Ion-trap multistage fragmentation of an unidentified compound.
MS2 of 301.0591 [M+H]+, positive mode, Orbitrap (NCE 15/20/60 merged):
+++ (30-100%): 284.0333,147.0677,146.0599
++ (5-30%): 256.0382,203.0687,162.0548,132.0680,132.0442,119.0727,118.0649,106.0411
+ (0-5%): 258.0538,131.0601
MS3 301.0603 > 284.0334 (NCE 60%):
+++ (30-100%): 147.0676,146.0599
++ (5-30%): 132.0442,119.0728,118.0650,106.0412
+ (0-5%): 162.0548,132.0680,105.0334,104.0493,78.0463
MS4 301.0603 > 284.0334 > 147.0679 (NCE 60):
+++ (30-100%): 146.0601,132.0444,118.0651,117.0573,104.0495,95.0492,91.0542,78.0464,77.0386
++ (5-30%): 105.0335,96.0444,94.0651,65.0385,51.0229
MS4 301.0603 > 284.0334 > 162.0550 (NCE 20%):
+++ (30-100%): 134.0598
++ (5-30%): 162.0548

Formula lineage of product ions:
C10H13N4O5S+ -(H3N)-> C10H10N3O5S+ -(CHN2O4S)-> C9H9NO+
What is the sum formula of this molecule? C10H12N4O5S. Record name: Carbazochrome sulfonic acid. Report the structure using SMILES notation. CN1c2cc(O)c(N=NC(N)=O)cc2CC1S(=O)(=O)O.
